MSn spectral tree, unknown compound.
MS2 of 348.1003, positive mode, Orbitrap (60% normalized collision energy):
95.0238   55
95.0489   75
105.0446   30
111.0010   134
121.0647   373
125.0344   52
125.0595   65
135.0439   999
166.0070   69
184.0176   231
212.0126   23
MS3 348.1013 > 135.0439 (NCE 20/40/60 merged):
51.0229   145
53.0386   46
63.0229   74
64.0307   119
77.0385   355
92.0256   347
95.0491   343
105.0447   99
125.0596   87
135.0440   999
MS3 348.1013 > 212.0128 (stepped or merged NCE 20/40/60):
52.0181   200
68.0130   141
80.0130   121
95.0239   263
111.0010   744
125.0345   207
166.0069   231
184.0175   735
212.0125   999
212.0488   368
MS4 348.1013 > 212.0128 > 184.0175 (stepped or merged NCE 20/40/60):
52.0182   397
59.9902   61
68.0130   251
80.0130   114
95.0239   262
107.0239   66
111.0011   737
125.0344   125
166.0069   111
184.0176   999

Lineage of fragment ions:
C16H18N3O4S+ -(C8H11N3O2S)-> C8H7O2+
{"adduct": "[M+H]+", "formula": "C16H17N3O4S", "smiles": "CCOC(=O)c1cnc(SCC(=O)c2ccc(OC)cc2)nc1N"}
